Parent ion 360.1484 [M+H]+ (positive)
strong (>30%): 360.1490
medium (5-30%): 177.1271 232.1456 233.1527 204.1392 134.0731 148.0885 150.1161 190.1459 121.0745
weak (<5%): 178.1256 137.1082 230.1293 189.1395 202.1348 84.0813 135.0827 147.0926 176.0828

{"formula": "C19H22ClN3O2", "smiles": "CC(Oc1ccccc1Cl)C(=O)Nc1ccc(N2CCCCC2)nc1", "instrument": "Bruker timsTOF Pro 2", "collision_energy": "20/40/60 eV combined", "ccs": "192.6"}
